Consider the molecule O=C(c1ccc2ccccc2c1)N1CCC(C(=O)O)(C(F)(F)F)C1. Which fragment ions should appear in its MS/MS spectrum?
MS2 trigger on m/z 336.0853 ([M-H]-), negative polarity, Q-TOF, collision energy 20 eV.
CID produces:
tall [30-100%]: 252.0829 [C16H11FNO-] / 292.0953 [C16H13F3NO-] / 272.0887 [C16H12F2NO-]. medium [5-30%]: 232.0776 / 170.0622 / 98.0409. short [0-5%]: 253.0817 / 204.0863 / 193.0482 / 206.0989.
Ion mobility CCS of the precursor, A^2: 186.2
